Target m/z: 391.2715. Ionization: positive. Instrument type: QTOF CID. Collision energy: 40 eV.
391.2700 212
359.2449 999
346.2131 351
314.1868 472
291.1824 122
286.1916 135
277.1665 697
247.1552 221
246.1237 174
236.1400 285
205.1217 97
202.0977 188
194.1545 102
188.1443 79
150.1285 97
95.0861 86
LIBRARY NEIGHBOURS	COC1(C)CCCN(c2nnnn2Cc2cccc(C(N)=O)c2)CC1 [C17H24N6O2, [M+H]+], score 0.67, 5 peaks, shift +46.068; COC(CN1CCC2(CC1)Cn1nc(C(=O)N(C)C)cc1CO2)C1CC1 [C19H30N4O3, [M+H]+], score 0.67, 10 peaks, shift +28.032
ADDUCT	[M+H]+
FORMULA	C21H34N4O3
NEUTRAL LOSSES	CH4O (methanol) to 359.2449, C2H7N (dimethylamine or ethylamine) to 346.2131
GROUPS	amide; methoxy; tertiary amine; piperidine; pyrazole
SMILES	COC(CN1CCC2(CC1)Cn1nc(C(=O)N(C)C)cc1CO2)C1CCCC1
